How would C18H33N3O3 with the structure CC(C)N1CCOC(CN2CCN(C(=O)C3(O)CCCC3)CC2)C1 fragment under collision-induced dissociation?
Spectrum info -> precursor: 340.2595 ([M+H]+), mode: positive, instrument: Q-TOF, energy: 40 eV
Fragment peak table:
tall (30-100%) at m/z 142.124	228.208	99.093	211.145.
medium (5-30%) at m/z 340.261	127.088	116.108	85.066	100.077	125.108	294.255	193.135	95.050	322.250.
short (0-5%) at m/z 101.108	138.092	195.150	167.156	185.166	186.161.
CCS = 187.1
